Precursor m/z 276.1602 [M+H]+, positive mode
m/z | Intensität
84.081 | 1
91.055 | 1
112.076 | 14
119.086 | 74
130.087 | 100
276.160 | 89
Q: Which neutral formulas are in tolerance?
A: C13H22FNO4 (-1.3 ppm), C16H21NO3 (+2.8 ppm), C14H18FN5 (-6.2 ppm), C10H22N5O2P (+6.6 ppm), C13H25NO3S (-9.4 ppm); 10 CHNOPSFCl formulas within 10 ppm
Q: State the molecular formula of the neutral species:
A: C16H21NO3
Q: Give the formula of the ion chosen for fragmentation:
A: C16H22NO3+
Q: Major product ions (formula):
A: 130.087 C6H12NO2+; 119.086 C9H11+; 112.076 C6H10NO+
Q: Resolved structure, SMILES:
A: Cc1cccc(C(C)C(=O)N2CCC(C(=O)O)CC2)c1
Q: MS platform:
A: Bruker timsTOF Pro 2
Q: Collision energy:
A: 20 eV
